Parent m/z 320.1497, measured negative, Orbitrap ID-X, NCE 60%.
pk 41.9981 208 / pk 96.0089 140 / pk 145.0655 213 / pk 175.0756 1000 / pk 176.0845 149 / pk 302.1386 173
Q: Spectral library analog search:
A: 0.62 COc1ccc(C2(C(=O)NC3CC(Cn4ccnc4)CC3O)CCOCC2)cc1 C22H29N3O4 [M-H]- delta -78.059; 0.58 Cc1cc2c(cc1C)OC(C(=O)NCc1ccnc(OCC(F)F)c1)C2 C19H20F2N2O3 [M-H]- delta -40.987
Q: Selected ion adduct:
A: [M-H]-
Q: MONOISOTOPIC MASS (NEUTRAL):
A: 321.1576
Q: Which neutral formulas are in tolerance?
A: C15H25F2NO2S (-1.3 ppm), C17H23NO5 (-2.0 ppm), C18H24FNOS (+2.2 ppm), C8H22F3N7OS (+3.5 ppm), C18H27NS2 (-4.7 ppm); 11 CHNOPSFCl formulas within 5 ppm
Q: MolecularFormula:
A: C17H23NO5
Q: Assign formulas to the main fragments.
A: 302.1386 C17H20NO4-; 176.0845 C11H12O2-; 175.0756 C11H11O2-; 145.0655 C10H9O-; 96.0089 C4H2NO2-; 41.9981 CNO-
Q: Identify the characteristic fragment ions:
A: 41.9981 = cyanate
Q: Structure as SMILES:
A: c1cc(OC)ccc1C1(CNC(=O)CCC(=O)O)CCOCC1
